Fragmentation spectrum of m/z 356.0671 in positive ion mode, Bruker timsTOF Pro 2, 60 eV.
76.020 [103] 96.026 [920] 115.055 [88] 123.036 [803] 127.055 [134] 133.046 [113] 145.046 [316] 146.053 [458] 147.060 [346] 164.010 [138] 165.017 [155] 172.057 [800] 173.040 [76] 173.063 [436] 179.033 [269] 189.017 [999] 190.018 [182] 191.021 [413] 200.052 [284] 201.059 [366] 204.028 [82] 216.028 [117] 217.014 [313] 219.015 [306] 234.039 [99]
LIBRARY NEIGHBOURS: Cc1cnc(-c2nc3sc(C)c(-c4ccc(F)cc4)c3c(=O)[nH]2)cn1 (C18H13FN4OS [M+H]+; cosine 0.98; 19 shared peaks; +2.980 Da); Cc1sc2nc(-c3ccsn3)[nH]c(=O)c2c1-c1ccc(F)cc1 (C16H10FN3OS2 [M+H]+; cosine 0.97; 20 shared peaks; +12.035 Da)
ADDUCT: [M+H]+
FORMULA: C18H11F2N3OS
PRECURSOR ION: C18H12F2N3OS+
RDBE: 14
SMILES: Cc1sc2nc(-c3ccc(F)cn3)[nH]c(=O)c2c1-c1ccc(F)cc1
